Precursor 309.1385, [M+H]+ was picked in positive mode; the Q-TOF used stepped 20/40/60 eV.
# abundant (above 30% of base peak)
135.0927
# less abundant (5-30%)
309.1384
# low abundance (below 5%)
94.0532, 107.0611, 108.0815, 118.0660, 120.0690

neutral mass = 308.1307
candidate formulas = C22H16N2 (-0.4 ppm), C8H19F3N4O5 (+1.5 ppm), C14H20N4O2S (+1.7 ppm), C11H18F2N4O4 (+5.2 ppm), C7H20F3N6O2P (-8.2 ppm); 33 CHNOPSFCl formulas within 10 ppm
formula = C14H20N4O2S
fragments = 135.0927 C8H11N2+; 120.0690 C7H8N2+; 107.0611 C6H7N2+
smiles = CN(Cc1cn2c(n1)CCCC2)S(=O)(=O)CC1(C#N)CC1
name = 1-(1-cyanocyclopropyl)-N-({5H,6H,7H,8H-imidazo[1,2-a]pyridin-2-yl}methyl)-N-methylmethanesulfonamide
